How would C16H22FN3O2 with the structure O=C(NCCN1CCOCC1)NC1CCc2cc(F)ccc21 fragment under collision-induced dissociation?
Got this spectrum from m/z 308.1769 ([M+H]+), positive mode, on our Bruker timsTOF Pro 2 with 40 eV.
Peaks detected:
87.057 40 C3H7N2O+
109.046 3 C7H6F+
114.092 40 C6H12NO+
115.055 9
131.118 4 C6H15N2O+
133.046 4 C9H6F+
135.061 100 C9H8F+
157.098 14 C7H13N2O2+
Ion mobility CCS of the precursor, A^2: 175.0
